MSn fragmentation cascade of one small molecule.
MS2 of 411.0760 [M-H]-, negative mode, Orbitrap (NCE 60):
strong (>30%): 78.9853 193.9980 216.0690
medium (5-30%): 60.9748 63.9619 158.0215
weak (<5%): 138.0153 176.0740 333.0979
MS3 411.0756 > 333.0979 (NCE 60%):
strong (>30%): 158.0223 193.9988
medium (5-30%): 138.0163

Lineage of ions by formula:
C16H19ClF3N2O3S- -(CH2O2S)-> C15H17ClF3N2O-
Determine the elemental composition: C16H20ClF3N2O3S. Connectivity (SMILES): CS(=O)(=O)N(CC(=O)Nc1cc(C(F)(F)F)ccc1Cl)C1CCCCC1.
